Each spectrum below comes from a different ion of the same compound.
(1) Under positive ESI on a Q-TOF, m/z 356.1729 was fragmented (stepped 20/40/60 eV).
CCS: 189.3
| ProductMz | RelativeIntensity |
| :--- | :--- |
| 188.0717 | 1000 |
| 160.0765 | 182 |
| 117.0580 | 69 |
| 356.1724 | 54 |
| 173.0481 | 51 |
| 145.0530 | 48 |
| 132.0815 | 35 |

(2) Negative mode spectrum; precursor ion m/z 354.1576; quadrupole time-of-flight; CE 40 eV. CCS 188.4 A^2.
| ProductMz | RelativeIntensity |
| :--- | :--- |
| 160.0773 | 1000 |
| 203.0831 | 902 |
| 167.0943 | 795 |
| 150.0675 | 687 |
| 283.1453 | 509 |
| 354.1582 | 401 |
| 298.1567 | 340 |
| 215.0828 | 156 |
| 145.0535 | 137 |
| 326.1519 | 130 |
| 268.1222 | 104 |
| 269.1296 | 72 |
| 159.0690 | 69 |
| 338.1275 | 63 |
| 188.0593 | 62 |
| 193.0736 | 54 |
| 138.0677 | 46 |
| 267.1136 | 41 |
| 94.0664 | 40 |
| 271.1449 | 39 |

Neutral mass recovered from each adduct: 355.1656 from 356.1729 as [M+H]+, 355.1649 from 354.1576 as [M-H]-.
FORMULA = C18H21N5O3
FRAGMENTS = from the [M-H]- precursor, 298.1567 C17H20N3O2-; 203.0831 C11H11N2O2-; 167.0943 C7H11N4O-; 160.0773 C10H10NO-; 150.0675 C7H8N3O-
SMILES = CC1(C)C(=O)Nc2ccc(C(=O)N3CCCCC3c3nc(=O)[nH][nH]3)cc21
